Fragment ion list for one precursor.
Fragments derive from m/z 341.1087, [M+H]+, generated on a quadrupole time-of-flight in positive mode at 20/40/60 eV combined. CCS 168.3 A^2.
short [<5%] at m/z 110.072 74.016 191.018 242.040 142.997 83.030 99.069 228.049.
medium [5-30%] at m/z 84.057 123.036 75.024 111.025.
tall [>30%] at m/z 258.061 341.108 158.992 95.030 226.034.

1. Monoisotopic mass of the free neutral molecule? 340.1005
2. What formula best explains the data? C14H17FN4O3S
3. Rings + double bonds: 8
4. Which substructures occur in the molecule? methoxy, sulfonamide, benzene ring, pyrrolidine, aryl fluoride
5. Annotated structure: COC1CC(c2nncn2C)N(S(=O)(=O)c2ccccc2F)C1
